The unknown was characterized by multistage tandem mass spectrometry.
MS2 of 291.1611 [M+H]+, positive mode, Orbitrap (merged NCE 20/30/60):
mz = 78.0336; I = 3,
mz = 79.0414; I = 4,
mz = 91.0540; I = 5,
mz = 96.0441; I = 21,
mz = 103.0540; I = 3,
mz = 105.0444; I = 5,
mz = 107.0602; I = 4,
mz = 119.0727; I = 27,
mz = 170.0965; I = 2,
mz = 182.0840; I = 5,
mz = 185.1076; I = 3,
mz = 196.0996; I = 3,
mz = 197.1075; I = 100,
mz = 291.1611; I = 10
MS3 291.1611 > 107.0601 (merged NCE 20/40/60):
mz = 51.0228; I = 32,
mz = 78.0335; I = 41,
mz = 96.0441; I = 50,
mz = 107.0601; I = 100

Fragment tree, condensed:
C18H19N4+ -(C12H12N2)-> C6H7N2+
Formula	C18H18N4
Class	Benzene and substituted derivatives / Benzylamines
Smiles	c1ccc(NCc2ccc(CNc3ccccn3)cc2)nc1
